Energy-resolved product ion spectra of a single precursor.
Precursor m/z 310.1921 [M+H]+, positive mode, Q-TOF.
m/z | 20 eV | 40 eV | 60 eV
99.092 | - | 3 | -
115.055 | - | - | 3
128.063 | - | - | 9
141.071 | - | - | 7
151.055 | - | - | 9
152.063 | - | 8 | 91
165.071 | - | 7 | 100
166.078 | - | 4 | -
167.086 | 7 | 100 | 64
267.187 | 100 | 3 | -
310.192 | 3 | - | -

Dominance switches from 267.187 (C18H23N2+) to 165.071 (C13H9+) across the collision energy range.
Formula: C19H23N3O
Smiles: c1ccccc1-c1cccc(CN2CCCN(C(N)=O)CC2)c1
